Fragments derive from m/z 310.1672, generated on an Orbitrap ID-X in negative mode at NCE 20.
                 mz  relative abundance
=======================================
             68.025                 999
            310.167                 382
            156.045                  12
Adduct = [M-H]-
Formula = C17H21N5O
Precursor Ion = C17H20N5O-
Fragments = 68.025 C2H2N3-
Smiles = C(C(NC(=O)Cn1ccc2ccccc21)C(C)C)n1ccnn1
